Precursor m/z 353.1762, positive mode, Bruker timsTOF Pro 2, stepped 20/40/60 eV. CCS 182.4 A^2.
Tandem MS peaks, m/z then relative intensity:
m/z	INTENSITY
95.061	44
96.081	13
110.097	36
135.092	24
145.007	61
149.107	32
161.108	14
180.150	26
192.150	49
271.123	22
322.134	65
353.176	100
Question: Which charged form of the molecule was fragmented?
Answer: [M+H]+
Question: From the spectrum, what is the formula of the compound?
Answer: C15H24N6O2S
Question: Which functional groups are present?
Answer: tertiary amine; sulfonamide; piperidine; pyrazole
Question: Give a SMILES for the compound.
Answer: CN1CCCC(CNS(=O)(=O)c2cnn(C)c2)C1c1ccnn1C
Question: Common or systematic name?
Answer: 1-methyl-N-{[(2R,3S)-1-methyl-2-(1-methyl-1H-pyrazol-5-yl)piperidin-3-yl]methyl}-1H-pyrazole-4-sulfonamide
